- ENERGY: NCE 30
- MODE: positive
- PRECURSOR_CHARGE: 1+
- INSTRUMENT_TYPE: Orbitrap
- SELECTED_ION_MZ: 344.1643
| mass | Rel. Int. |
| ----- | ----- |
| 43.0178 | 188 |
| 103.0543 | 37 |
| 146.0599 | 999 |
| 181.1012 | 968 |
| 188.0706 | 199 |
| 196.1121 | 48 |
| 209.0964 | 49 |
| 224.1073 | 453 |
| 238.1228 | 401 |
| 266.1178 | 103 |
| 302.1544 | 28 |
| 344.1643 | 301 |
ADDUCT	[M+H]+
FORMULA	C23H21NO2
SMILES	CC(=O)c1cccc(NC(=O)C(C)(c2ccccc2)c2ccccc2)c1
NAME	N-(3-acetylphenyl)-2,2-diphenylpropanamide
